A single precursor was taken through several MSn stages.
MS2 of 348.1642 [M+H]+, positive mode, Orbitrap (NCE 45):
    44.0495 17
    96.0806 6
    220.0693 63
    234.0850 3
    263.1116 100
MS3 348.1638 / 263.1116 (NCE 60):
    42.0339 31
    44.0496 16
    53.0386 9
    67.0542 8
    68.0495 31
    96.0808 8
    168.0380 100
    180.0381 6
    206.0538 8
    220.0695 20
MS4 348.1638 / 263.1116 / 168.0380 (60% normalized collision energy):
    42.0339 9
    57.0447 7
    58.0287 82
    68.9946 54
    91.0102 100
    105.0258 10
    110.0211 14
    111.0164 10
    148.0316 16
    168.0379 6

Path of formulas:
C14H21F3N5O2+, minus C4H7NO gives C10H14F3N4O+, minus C6H9N gives C4H5F3N3O+
{"formula": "C14H20F3N5O2", "smiles": "Cn1c(C(F)(F)F)nn(C2CCN(CC(=O)NC3CC3)CC2)c1=O"}
